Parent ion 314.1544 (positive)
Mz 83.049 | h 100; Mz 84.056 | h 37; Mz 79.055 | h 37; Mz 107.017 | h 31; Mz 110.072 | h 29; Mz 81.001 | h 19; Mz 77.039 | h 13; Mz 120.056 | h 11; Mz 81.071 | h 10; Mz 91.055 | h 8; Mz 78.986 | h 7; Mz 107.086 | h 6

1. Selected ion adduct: [M+H]+
2. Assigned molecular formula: C14H23N3O3S
3. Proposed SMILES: CS(=O)(=O)CCn1ccc(NC(=O)CCC2CCCC2)n1
4. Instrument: Bruker timsTOF Pro 2
5. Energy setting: 60 eV
6. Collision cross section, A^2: 179.3
